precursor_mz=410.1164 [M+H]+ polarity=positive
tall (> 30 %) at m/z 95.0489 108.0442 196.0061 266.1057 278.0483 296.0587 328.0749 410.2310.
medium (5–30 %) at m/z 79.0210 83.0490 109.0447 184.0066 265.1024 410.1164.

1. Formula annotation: C21H19N3O4S
2. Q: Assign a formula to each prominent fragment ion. 328.0749 C16H14N3O3S+; 108.0442 C6H6NO+; 95.0489 C6H7O+
3. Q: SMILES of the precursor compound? Cc1ccc(-c2noc(-c3cccc(S(=O)(=O)NCc4ccc(C)o4)c3)n2)cc1
4. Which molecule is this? N-[(5-METHYLFURAN-2-YL)METHYL]-3-[3-(4-METHYLPHENYL)-1,2,4-OXADIAZOL-5-YL]BENZENE-1-SULFONAMIDE
5. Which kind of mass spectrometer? Orbitrap ID-X
6. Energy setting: 15% (normalized)
